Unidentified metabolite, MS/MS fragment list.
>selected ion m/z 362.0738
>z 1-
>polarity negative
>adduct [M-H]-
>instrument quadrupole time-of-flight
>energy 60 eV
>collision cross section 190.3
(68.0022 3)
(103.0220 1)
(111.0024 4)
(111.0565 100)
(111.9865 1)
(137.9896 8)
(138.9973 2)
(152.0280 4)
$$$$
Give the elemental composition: C17H18ClN3O2S. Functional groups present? amide, benzene ring, thiazole, aryl chloride. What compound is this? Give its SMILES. CC(C)C(=O)Nc1nc(CC(=O)N2CCc3c(Cl)cccc32)cs1.
